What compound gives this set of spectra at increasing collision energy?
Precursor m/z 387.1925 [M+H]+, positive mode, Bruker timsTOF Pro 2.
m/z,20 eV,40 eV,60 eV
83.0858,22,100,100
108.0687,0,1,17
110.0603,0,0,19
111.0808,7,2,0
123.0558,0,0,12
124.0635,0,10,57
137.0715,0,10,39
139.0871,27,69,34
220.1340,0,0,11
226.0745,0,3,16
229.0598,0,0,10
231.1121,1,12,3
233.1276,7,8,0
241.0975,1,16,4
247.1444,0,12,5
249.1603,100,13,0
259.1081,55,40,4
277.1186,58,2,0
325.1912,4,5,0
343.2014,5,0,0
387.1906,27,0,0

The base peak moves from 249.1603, C14H21N2O2+, at the lowest energy to 83.0858, C6H11+, at the highest.
Q: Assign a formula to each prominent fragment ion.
277.1186 C14H17N2O4+, 259.1081 C14H15N2O3+, 249.1603 C14H21N2O2+, 247.1444 C14H19N2O2+, 241.0975 C14H13N2O2+, 231.1121 C13H15N2O2+, 229.0598 C12H9N2O3+, 220.1340 C13H18NO2+
What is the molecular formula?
C21H26N2O5
Molecular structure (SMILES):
COc1ccc(NC(=O)C2(C(=O)O)CC=CC2)cc1NC(=O)C1CCCCC1
